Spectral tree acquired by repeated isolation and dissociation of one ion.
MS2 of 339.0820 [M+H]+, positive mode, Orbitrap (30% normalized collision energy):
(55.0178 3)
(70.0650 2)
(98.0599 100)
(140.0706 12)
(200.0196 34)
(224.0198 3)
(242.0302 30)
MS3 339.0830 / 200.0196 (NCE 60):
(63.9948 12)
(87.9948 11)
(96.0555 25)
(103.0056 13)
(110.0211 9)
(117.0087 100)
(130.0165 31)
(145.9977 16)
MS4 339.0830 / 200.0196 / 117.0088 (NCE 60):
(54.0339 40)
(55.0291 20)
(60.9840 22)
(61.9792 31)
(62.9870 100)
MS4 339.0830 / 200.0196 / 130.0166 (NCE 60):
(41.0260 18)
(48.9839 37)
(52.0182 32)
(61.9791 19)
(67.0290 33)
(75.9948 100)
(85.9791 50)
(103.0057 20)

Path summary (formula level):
C12H15ClF3N4O2+, minus C7H9NO2 gives C5H6ClF3N3+, minus C2H2F3 gives C3H4ClN3+
C12H15ClF3N4O2+, minus C7H9NO2 gives C5H6ClF3N3+, minus CHF3 gives C4H5ClN3+
Formula: C12H14ClF3N4O2
Smiles: O=C(CC1CCCC(=O)N1)Nc1nn(CC(F)(F)F)cc1Cl
